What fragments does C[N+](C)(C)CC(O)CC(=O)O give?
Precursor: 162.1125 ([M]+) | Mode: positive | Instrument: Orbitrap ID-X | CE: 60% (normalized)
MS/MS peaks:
41.0385	3	C3H5+
43.0178	100	C2H3O+
44.0494	15	C2H6N+
45.0572	6	C2H7N+
57.0333	24	C3H5O+
58.0650	28	C3H8N+
59.0728	19	C3H9N+
60.0806	54	C3H10N+
68.0493	7	C4H6N+
85.0282	26	C4H5O2+
102.0911	21	C5H12NO+
103.0387	8	C4H7O3+
